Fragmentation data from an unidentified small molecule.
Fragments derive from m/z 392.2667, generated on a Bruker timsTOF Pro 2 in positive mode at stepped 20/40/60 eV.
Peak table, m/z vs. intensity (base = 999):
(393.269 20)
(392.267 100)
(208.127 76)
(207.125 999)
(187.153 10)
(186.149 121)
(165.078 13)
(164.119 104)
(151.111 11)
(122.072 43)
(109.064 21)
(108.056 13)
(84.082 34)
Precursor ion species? [M+H]+. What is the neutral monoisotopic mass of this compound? 391.2583. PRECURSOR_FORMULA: C20H34N5O3+. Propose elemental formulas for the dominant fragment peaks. 207.125 C10H15N4O+, 186.149 C10H20NO2+, 164.119 C9H14N3+, 122.072 C6H8N3+, 84.082 C5H10N+. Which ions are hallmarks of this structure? 84.082 = tetrahydropyridinium (piperidine type). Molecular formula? C20H33N5O3. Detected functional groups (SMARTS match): urea; piperidine. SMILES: C1CCc2nnc(CCNC(=O)N3CCC(OCC4CCCO4)CC3)n2CC1.
